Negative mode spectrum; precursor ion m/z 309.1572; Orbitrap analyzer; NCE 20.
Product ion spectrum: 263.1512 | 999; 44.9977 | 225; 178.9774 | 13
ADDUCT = [M+HCOO]-
FORMULA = C13H20N4O2
PRECURSOR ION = C14H21N4O4-
NEUTRAL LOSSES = CH2O2 (formic acid from the adduct) to 263.1512
GROUPS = amide; lactam; pyrazole
SMILES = CC(C)Cn1cc(NC(=O)C2CCNC(=O)C2)cn1
